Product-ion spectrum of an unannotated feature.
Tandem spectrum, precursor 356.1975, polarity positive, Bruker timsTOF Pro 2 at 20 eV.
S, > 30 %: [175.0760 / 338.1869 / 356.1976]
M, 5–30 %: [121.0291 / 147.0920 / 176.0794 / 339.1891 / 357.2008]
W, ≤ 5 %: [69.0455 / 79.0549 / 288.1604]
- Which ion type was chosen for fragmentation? [M+H]+
- If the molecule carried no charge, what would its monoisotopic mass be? 355.1896
- What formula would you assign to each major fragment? 338.1869 C20H24N3O2+; 175.0760 C11H11O2+; 121.0291 C7H5O2+
- What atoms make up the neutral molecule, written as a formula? C20H25N3O3
- What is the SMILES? O=C(NC1CC(Cn2cccn2)CC1O)c1ccc(OC2CCC2)cc1
- Which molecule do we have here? rac-4-cyclobutoxy-N-[(1R,2R)-2-hydroxy-4-[(1H-pyrazol-1-yl)methyl]cyclopentyl]benzamide
